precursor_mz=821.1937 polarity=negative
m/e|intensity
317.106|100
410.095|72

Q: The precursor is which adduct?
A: [2M-H]-
Q: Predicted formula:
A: C16H18FN5O5S
Q: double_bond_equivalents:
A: 10
Q: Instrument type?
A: Bruker timsTOF Pro 2
Q: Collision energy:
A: 40 eV
Q: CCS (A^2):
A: 269.4
